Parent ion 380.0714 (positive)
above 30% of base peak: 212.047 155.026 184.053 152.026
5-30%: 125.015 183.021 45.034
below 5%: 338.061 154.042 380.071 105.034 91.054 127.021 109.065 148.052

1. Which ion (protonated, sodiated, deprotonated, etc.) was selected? [M+H]+
2. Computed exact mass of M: 379.0645
3. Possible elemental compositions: C13H16Cl2F5N3 (-0.1 ppm), C14H8F3N7O3 (+0.1 ppm), C18H18ClNO4S (-1.0 ppm), C22H10ClN5 (+4.4 ppm); 75 CHNOPSFCl formulas within 5 ppm
4. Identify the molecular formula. C18H18ClNO4S
5. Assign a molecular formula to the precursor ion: C18H19ClNO4S+
6. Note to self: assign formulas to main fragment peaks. 212.047 C10H11ClNO2+; 184.053 C9H11ClNO+; 155.026 C8H8ClO+; 152.026 C8H7ClN+; 125.015 C7H6Cl+
7. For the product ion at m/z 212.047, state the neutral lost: C8H8O2S
8. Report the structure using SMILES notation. C1c2cc(OC(C)=O)sc2CCN1C(C(=O)OC)c1ccccc1Cl
9. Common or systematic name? vicagrel
10. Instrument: Orbitrap ID-X
11. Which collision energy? merged NCE 20/30/60
